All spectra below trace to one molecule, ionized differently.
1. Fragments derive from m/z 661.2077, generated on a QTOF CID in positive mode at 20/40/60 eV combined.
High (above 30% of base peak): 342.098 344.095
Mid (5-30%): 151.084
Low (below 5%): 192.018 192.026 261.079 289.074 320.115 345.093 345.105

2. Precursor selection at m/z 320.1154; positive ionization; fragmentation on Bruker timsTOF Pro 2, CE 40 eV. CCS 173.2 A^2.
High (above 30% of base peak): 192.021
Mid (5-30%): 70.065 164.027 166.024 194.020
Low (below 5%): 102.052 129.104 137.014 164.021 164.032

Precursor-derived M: 319.1092 from 661.2077 as [2M+Na]+, 319.1081 from 320.1154 as [M+H]+.
Formula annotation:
C16H18ClN3O2
Determine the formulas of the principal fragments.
from the [2M+Na]+ precursor, 342.098 C16H18ClN3NaO2+; 289.074 C15H14ClN2O2+; 151.084 C6H12N2NaO+
Proposed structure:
c1cc2[nH]c(C(=O)N3CCCC3C(=O)NC)c(Cl)c2cc1C
